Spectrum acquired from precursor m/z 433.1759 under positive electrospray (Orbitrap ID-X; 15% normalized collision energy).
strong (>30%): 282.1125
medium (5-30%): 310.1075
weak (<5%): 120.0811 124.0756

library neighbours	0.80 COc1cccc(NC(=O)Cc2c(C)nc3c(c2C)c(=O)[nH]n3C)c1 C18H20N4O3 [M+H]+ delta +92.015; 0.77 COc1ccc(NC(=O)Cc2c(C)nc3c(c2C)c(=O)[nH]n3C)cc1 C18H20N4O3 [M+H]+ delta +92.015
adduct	[M+H]+
candidate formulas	C25H24N2O5 (+0.2 ppm), C14H29FN4O8S (-0.9 ppm), C15H30F2N4O4S2 (+2.2 ppm), C28H23F3O (-3.4 ppm), C24H29ClO5 (-4.0 ppm); 93 CHNOPSFCl formulas within 5 ppm
formula	C25H24N2O5
rdbe	15
smiles	c1(OC)cccc(NC(=O)C(Cc2ccccc2)NC(=O)C2COc3ccccc3O2)c1
name	EiM08-08788
